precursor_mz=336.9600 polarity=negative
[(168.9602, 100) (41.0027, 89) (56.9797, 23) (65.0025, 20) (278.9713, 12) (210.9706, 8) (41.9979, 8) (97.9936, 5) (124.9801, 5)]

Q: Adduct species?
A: [M-H]-
Q: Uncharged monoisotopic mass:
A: 337.9684
Q: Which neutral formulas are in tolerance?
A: C11H4FN4O4PS (-0.6 ppm), C7H5Cl2FN8OS (+1.4 ppm), C14H8Cl2N2O2S (-3.2 ppm), C8H7Cl2F3N2O5 (-3.4 ppm), C11HF3N6S2 (+4.9 ppm); 52 CHNOPSFCl formulas within 5 ppm
Q: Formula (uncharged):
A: C14H8Cl2N2O2S
Q: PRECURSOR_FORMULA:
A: C14H7Cl2N2O2S-
Q: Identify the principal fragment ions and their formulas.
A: 210.9706 C10H5Cl2O-; 65.0025 C4HO-; 41.9979 CNO-
Q: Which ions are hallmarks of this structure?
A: 41.9979 = cyanate
Q: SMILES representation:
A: O=C(Nc1nccs1)c1ccc(-c2ccc(Cl)cc2Cl)o1
Q: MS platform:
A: Orbitrap ID-X
Q: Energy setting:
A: 60% (normalized)
